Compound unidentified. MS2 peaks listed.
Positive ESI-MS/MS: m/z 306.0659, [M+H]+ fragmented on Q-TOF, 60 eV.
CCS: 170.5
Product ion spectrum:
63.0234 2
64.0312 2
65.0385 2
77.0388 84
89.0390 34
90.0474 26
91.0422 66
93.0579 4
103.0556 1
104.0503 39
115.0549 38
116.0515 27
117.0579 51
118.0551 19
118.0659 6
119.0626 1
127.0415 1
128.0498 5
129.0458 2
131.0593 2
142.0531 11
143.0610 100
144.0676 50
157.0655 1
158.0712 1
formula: C12H11N5O3S
smiles: Cc1nc(NS(=O)(=O)c2cnn(-c3ccccc3)c2)no1
name: N-(5-methyl-1,2,4-oxadiazol-3-yl)-1-phenyl-1H-pyrazole-4-sulfonamide
